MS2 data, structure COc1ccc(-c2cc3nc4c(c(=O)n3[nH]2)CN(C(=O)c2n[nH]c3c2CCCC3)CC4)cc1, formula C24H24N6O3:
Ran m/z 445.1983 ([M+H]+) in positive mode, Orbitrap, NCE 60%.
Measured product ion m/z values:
below 5% at m/z 108.044,119.060,173.071,209.094.
5-30% at m/z 80.049,92.049,96.044,126.055,146.012,149.071,221.095,225.103,237.090,252.113,265.085,268.109,297.135.
above 30% of base peak at m/z 167.082,280.109.
